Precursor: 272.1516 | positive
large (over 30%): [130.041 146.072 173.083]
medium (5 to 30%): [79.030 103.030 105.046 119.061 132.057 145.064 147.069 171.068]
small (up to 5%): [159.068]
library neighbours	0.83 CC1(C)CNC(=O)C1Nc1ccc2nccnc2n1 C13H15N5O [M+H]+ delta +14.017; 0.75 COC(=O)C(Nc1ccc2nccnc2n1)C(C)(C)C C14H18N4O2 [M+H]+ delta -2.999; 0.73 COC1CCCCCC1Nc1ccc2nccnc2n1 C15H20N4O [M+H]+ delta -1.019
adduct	[M+H]+
candidate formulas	C14H17N5O (+3.7 ppm), C14H25NS2 (+5.5 ppm), C11H23F2NO2S (+9.5 ppm); 14 CHNOPSFCl formulas within 10 ppm
formula	C14H17N5O
fragments	173.083 C9H9N4+; 171.068 C9H7N4+; 147.069 C7H7N4+; 130.041 C7H4N3+; 105.046 C6H5N2+
smiles	N1(c2ccc3nccnc3n2)CCN(C)C(=O)C1CC
name	3-ethyl-1-methyl-4-{pyrido[2,3-b]pyrazin-6-yl}piperazin-2-one
instrument	Bruker timsTOF Pro 2
collision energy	60 eV
ccs	162.3
